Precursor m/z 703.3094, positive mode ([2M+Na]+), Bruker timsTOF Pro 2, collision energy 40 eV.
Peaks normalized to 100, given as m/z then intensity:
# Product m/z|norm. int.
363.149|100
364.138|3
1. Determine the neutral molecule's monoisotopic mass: 340.1598
2. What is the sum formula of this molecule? C17H22F2N2O3
3. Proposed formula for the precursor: C34H44F4N4NaO6+
